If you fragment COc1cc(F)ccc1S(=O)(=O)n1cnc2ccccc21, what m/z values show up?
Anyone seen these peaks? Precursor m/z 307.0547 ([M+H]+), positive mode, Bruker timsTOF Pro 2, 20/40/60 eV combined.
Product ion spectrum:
m/z,Height %
75.0232,14
77.0388,17
95.0294,73
97.0450,20
110.0165,13
113.0401,11
141.0351,20
189.0022,100
190.9988,6
307.0554,22
